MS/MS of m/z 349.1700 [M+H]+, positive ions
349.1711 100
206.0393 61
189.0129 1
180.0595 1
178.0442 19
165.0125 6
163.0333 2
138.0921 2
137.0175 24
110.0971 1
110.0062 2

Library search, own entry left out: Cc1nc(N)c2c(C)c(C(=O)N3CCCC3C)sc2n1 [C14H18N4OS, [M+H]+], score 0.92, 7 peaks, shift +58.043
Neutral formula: C17H24N4O2S
Assign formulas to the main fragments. 206.0393 C9H8N3OS+, 178.0442 C8H8N3S+
Which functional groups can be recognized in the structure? amide; methoxy; thiophene; pyrimidine
Annotation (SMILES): C1(COC)CCCCN(C(=O)c2sc3nc(C)nc(N)c3c2C)C1
State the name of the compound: 6-[3-(methoxymethyl)azepane-1-carbonyl]-2,5-dimethylthieno[2,3-d]pyrimidin-4-amine
Which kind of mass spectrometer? Bruker timsTOF Pro 2
Energy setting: 20/40/60 eV combined
CCS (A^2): 184.9
